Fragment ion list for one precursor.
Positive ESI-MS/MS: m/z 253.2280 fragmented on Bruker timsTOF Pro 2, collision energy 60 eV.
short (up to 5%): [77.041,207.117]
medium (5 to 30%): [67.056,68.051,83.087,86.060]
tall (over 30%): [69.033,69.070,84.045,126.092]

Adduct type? [M+H]+
What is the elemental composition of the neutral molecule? C15H28N2O
Give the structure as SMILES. CCC1CCC(N(C(=O)CCCN)C2CC2)CC1
